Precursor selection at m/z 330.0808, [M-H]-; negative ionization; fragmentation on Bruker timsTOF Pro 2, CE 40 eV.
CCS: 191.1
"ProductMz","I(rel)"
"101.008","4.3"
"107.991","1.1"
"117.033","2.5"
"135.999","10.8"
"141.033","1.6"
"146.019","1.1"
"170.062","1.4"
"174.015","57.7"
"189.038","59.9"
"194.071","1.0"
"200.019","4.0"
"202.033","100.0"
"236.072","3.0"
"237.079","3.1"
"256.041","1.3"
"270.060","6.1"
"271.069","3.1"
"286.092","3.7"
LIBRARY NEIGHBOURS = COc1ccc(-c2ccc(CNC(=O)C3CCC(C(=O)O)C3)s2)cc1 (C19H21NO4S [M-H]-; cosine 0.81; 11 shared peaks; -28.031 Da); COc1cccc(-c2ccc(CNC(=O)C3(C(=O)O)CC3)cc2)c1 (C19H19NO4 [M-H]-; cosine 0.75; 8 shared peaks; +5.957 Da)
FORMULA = C17H17NO4S
FRAGMENTS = 286.092 C16H16NO2S-, 271.069 C15H13NO2S-, 270.060 C15H12NO2S-, 202.033 C11H8NOS-, 200.019 C11H6NOS-, 189.038 C11H9OS-, 174.015 C10H6OS-
RDBE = 10
NAME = 1-({[5-(4-methoxyphenyl)thiophen-2-yl]methyl}carbamoyl)cyclopropane-1-carboxylic acid
SMILES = COc1ccc(-c2ccc(CNC(=O)C3(C(=O)O)CC3)s2)cc1
